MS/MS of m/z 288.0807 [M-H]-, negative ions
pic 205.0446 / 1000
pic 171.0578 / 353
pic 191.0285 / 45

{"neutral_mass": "289.0885", "candidate_formulas": "C14H15N3O2S (-1.8 ppm), C10H11N9S (+7.5 ppm), C10H16F4NO2P (+8.6 ppm); 40 CHNOPSFCl formulas within 10 ppm", "formula": "C14H15N3O2S", "fragments": "205.0446 C10H9N2OS-; 191.0285 C9H7N2OS-", "smiles": "C=CCNC(=O)COc1ncnc2sc3c(c12)CCC3", "instrument": "Bruker timsTOF Pro 2", "collision_energy": "20 eV", "ccs": "167.9"}
